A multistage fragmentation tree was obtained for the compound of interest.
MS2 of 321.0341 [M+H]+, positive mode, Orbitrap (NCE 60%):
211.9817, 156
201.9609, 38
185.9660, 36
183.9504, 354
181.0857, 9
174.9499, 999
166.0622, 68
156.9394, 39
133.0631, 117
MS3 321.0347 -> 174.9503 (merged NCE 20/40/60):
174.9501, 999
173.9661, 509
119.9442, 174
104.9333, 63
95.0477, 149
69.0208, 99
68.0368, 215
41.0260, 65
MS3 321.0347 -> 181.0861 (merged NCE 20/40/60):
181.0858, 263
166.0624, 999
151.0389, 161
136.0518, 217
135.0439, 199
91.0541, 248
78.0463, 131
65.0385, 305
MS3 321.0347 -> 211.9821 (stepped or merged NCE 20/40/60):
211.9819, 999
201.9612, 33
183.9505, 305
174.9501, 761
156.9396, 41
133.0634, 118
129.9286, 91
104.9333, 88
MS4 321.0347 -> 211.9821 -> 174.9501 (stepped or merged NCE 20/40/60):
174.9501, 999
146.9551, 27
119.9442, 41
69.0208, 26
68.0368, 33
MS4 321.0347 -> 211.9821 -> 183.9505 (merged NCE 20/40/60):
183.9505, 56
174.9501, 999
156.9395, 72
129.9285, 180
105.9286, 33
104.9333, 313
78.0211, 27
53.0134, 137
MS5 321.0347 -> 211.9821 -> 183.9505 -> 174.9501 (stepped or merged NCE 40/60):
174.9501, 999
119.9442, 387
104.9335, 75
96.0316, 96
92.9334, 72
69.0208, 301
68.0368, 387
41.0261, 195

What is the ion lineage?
C13H14BrN4O+ -(C6H7NO)-> C7H7BrN3+ -(C2H4)-> C5H3BrN3+
{"formula": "C13H13BrN4O", "smiles": "Cc1cc(OC2CN(c3ncc(Br)cn3)C2)ccn1"}
